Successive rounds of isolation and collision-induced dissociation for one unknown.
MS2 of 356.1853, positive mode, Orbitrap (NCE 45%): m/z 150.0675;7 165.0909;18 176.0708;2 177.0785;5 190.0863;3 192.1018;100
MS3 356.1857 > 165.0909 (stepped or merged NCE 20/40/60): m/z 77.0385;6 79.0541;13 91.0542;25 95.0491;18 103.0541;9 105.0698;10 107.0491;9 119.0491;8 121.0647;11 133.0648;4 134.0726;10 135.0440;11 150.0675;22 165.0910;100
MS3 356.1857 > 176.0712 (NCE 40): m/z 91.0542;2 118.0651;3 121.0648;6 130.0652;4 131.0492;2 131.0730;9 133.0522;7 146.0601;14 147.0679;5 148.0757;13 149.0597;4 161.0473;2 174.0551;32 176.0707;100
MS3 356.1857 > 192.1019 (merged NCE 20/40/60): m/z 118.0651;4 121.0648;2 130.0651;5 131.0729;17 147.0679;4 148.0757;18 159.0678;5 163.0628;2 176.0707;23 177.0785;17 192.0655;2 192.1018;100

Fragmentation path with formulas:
C21H26NO4+ -(C11H13NO2)-> C10H13O2+
C21H26NO4+ -(C11H16O2)-> C10H10NO2+
C21H26NO4+ -(C10H12O2)-> C11H14NO2+
{"adduct": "[M+H]+", "formula": "C21H25NO4", "class": "Alkaloids and derivatives > Protoberberine alkaloids and derivatives", "name": "Rotundine", "smiles": "COc1cc2c(cc1OC)C1Cc3ccc(OC)c(OC)c3CN1CC2", "main_family": "Papaveraceae"}
